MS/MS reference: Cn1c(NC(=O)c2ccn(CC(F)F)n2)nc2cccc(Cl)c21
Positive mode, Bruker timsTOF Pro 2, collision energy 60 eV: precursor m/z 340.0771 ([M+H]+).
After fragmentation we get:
m/z (Th)     rel. int.    annotation
--------------------------------------
84.0252      2
95.0248      9            C4H3N2O+
108.0326     9
139.0311     25
159.0373     100
173.0589     3
193.0044     3            C8H4ClN3O+
208.0277     6            C9H7ClN3O+
CCS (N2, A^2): 173.7
